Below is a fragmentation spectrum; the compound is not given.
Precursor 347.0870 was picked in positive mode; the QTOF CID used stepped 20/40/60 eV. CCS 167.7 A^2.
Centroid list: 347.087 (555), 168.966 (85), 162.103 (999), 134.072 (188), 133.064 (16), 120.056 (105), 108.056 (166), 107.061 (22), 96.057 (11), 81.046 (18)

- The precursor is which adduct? [M+H]+
- Formula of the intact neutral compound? C16H19BrN4
- Which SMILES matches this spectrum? Brc1ccccc1CNC1CCCN(c2cccnn2)C1
